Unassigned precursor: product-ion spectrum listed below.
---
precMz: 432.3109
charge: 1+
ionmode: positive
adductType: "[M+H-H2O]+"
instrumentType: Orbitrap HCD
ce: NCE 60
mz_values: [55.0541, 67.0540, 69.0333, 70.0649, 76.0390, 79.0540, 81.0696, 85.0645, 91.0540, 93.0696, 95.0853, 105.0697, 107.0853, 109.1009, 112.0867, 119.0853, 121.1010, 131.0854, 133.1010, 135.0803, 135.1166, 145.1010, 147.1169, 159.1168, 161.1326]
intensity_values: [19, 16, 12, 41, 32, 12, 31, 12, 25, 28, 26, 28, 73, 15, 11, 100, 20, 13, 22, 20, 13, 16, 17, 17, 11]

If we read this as [M+H-H2O]+, the neutral should be 432.3109 + 17.0033 = 449.3142 Da.
14 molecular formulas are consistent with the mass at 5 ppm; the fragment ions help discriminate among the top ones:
C26H43NO5 +0.1 ppm, 98%
C19H43N7O3S -1.4 ppm, 93%
C20H44N5O4P +2.4 ppm, 93%
C27H39N5O -2.8 ppm, 88%
C19H40FN7O4 +3.6 ppm, 93%
Going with C26H43NO5 here - most fragments fit it, +0.1 ppm off, RDBE 6.
How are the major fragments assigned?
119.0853 C9H11+, loss of C17H31NO4
107.0853 C8H11+, loss of C18H31NO4
81.0696 C6H9+, loss of C20H33NO4
76.0390 C2H6NO2+, loss of C24H36O2
70.0649 C4H8N+, loss of C22H34O4
The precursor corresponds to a C26H43NO5 species with structure CC(CCC(=O)NCC(=O)O)C1CCC2C3C(O)CC4CC(O)CCC4(C)C3CCC12C.
NP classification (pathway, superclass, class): Terpenoids; Steroids; Cholane steroids
Predominant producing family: Hominidae
